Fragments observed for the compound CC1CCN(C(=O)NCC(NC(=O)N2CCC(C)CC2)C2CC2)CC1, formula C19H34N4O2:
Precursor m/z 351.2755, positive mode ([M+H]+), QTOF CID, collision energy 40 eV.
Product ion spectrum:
83.086 [18][C6H11+] 84.081 [5][C5H10N+] 97.065 [3][C6H9O+] 98.097 [2][C6H12N+] 100.112 [38][C6H14N+] 126.092 [100][C7H12NO+] 143.118 [4][C7H15N2O+] 209.165 [5][C12H21N2O+] 252.171 [7][C13H22N3O2+]
